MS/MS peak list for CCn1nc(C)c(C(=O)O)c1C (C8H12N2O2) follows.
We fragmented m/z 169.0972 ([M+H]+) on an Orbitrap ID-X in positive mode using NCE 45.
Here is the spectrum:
High (>30%): 97.076 [C5H9N2+], 56.049
Mid (5-30%): 141.066 [C6H9N2O2+], 125.107 [C7H13N2+], 123.055 [C6H7N2O+], 83.060 [C4H7N2+], 69.044, 70.065
Low (<5%): 169.098 [C8H13N2O2+], 42.034, 95.060 [C5H7N2+]
